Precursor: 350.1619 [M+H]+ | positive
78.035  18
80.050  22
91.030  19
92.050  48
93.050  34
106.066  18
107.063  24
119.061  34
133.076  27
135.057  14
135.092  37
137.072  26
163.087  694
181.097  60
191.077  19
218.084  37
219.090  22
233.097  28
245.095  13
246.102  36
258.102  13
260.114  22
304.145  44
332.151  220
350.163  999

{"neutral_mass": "349.1539", "formula": "C19H19N5O2", "smiles": "O=C(Nc1c[nH]nc1-c1ccccc1)c1cc(N2CCOCC2)ccn1", "instrument": "Bruker timsTOF Pro 2", "collision_energy": "stepped 20/40/60 eV", "ccs": "183.3"}
